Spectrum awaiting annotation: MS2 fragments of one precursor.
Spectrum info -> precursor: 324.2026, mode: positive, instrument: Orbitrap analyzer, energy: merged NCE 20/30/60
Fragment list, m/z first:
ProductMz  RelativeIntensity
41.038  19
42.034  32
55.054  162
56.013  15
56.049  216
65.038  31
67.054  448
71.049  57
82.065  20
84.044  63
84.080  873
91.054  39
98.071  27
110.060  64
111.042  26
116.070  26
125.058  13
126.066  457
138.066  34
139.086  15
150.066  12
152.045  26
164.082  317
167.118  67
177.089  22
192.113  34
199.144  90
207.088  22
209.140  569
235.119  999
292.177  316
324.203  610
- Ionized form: [M+H]+
- Neutral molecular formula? C15H25N5O3
- SMILES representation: COCCCNC(=O)N1CCC(Nc2nccnc2OC)CC1
- Exam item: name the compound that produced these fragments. N-(3-METHOXYPROPYL)-4-[(3-METHOXYPYRAZIN-2-YL)AMINO]PIPERIDINE-1-CARBOXAMIDE
